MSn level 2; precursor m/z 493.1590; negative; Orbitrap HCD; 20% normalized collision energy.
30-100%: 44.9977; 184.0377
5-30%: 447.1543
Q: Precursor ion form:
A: [M+HCOO]-
Q: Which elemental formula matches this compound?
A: C23H23F3N2O4
Q: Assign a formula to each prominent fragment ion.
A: 447.1543 C23H22F3N2O4-; 184.0377 C9H5F3N-
Q: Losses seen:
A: CH2O2 (formic acid from the adduct) to 447.1543
Q: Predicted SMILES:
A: C(=O)(C=Cc1cc(OC)c(OC)c(OC)c1)NCCn1c(C(F)(F)F)cc2ccccc21
Q: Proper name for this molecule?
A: TG6-10-1
